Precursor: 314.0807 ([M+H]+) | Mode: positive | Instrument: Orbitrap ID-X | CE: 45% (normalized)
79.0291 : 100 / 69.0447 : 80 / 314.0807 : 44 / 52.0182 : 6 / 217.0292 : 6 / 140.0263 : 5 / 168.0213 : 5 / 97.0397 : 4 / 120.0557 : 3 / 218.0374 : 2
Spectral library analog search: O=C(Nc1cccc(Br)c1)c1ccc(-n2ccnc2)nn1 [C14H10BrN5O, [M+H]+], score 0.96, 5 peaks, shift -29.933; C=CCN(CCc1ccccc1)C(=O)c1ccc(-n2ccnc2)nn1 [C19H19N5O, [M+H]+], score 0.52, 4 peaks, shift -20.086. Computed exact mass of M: 313.0730. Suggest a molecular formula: C15H12ClN5O. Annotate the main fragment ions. 168.0213 C8H7ClNO+; 140.0263 C7H7ClN+; 79.0291 C4H3N2+; 69.0447 C3H5N2+; 52.0182 C3H2N+. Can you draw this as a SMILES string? Cc1c(Cl)cccc1NC(=O)c1ccc(-n2ccnc2)nn1.
